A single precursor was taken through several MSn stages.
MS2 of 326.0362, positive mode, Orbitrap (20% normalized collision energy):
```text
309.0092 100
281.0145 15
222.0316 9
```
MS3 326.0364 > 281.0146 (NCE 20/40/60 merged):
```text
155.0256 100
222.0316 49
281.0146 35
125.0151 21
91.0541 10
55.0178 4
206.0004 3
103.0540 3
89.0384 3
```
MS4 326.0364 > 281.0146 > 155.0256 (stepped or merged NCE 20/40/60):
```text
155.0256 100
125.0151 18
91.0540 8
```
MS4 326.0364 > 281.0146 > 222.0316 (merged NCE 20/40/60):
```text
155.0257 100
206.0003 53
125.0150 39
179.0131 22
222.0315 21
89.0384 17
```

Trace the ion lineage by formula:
C13H13ClN3O3S+ -(CH3NO)-> C12H10ClN2O2S+ -(CHNS)-> C11H9ClNO2+
Question: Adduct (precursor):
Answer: [M+H]+
Question: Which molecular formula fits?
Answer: C13H12ClN3O3S
Question: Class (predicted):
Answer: Diazines / Pyrimidines and pyrimidine derivatives
Question: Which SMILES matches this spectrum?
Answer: COc1ccc(Cl)cc1-c1cc(=O)[nH]c(=S)n1CC(N)=O
